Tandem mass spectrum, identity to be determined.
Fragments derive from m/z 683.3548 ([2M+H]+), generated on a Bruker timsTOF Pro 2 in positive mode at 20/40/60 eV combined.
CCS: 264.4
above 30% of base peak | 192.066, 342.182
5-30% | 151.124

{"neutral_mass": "341.1739", "precursor_ion": "C38H47N6O6+", "fragments": "342.182 C19H24N3O3+, 192.066 C10H10NO3+, 151.124 C9H15N2+", "formula": "C19H23N3O3", "rdbe": "10", "groups": "amide, phenol, benzene ring, piperidine", "smiles": "CCC(=O)Nc1ccc(O)c(C(=O)N2CCC(n3cccc3)CC2)c1"}
